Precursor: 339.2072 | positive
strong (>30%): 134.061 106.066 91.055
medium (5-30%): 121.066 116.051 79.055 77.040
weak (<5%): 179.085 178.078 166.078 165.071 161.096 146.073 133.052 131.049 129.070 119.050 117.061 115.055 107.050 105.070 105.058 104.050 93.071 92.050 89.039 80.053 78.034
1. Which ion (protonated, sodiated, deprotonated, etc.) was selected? [M+H]+
2. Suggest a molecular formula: C21H26N2O2
3. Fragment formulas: 134.061 C8H8NO+; 106.066 C7H8N+; 91.055 C7H7+; 79.055 C6H7+; 77.040 C6H5+
4. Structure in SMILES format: COc1ccccc1C1CC(C)CCN1Cc1cccc(C(N)=O)c1
5. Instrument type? Bruker timsTOF Pro 2
6. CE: 60 eV
7. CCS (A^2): 180.1
